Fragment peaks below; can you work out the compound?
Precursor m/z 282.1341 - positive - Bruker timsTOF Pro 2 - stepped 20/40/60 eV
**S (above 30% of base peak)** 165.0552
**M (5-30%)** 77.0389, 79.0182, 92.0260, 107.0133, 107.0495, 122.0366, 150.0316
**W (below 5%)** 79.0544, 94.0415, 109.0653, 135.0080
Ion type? [M+H]+. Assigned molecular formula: C14H19NO5. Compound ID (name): methyl 2-[(2,5-dimethoxyphenyl)formamido]-2-methylpropanoate. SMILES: COc1ccc(OC)cc1C(=O)NC(C)(C)C(=O)OC.
